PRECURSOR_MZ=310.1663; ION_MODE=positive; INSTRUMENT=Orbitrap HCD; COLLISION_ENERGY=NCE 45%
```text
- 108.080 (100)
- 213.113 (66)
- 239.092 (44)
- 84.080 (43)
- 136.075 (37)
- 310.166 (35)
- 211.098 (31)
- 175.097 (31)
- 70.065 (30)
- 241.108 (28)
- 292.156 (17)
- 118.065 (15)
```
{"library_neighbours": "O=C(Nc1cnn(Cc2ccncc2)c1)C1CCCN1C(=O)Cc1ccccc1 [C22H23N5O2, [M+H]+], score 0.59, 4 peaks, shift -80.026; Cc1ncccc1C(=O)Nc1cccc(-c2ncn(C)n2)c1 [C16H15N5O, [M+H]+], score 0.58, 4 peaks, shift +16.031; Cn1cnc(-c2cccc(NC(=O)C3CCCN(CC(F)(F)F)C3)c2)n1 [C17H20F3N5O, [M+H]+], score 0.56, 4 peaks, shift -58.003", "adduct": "[M+H]+", "neutral_mass": "309.1590", "candidate_formulas": "C17H19N5O (+0.2 ppm), C9H23N7O3S (+2.3 ppm), C14H20FN5O2 (-3.5 ppm), C16H23NO5 (+4.5 ppm); 10 CHNOPSFCl formulas within 5 ppm", "formula": "C17H19N5O", "fragments": "239.092 C13H11N4O+; 213.113 C12H13N4+; 211.098 C12H11N4+; 84.080 C5H10N+; 70.065 C4H8N+", "diagnostic_ions": "70.065 = pyrrolinium (proline/pyrrolidine immonium)", "rdbe": "11", "groups": "tertiary amine; benzene ring; pyrrolidine; pyrimidine", "smiles": "C1CCN(Cc2cc(=O)n3[nH]c(-c4cccc(C)c4)nc3n2)C1", "name": "2-(3-METHYLPHENYL)-5-[(PYRROLIDIN-1-YL)METHYL]-4H,7H-[1,2,4]TRIAZOLO[1,5-A]PYRIMIDIN-7-ONE"}
